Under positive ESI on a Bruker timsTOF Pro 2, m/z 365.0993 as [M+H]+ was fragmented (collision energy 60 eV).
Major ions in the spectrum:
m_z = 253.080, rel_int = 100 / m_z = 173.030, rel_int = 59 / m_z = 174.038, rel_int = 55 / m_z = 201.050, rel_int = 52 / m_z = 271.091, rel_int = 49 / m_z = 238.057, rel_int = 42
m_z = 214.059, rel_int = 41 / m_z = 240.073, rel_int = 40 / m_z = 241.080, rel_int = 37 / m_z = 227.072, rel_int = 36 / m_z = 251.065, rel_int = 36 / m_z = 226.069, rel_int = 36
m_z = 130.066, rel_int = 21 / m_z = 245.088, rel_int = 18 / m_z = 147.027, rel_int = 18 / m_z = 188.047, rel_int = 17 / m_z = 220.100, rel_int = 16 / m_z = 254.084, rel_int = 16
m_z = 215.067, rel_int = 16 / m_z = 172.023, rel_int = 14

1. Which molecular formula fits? C17H20N2O3S2
2. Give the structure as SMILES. CC1Cc2cc(-c3csc(C4CCCO4)n3)ccc2N1S(C)(=O)=O
